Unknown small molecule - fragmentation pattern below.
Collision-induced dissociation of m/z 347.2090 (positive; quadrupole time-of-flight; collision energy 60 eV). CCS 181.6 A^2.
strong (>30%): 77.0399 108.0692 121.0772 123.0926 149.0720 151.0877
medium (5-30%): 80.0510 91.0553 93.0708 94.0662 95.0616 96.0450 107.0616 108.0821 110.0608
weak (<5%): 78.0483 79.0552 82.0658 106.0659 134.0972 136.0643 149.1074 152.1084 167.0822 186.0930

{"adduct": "[M+H]+", "formula": "C18H26N4O3", "smiles": "CCc1nnc(C)cc1C(=O)N1CCC(C2CCC(C(N)=O)O2)CC1"}
